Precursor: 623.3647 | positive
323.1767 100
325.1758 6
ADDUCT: [2M+Na]+
NEUTRAL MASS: 300.1871
FORMULA: C15H28N2O2S
INSTRUMENT: Bruker timsTOF Pro 2
COLLISION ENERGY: 40 eV
CCS: 252.2
